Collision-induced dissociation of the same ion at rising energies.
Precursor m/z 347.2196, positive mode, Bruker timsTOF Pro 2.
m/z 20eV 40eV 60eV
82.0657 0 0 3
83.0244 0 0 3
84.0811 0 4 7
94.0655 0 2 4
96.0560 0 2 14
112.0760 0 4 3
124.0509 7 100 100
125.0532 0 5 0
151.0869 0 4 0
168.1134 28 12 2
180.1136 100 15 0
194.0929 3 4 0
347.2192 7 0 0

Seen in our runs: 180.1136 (C9H14N3O+) tops the low-energy scan, 124.0509 (C5H6N3O+) tops the high-energy scan.
Question: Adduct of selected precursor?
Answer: [M+H]+
Question: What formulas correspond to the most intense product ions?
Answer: 180.1136 C9H14N3O+; 168.1134 C8H14N3O+; 124.0509 C5H6N3O+; 96.0560 C4H6N3+
Question: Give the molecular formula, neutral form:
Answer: C17H26N6O2
Question: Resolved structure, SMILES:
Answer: CCC(C)n1nc(NC(=O)N2CCC(c3nc(C)no3)CC2)cc1C
